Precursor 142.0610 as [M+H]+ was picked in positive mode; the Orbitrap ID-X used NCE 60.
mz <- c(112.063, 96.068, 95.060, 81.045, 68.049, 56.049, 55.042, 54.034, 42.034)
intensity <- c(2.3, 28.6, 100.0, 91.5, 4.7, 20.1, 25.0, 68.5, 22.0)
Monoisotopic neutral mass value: 141.0538
Empirical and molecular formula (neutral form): C5H7N3O2
SMILES: Cc1ncc([N+](=O)[O-])n1C
Identity: dimetridazole
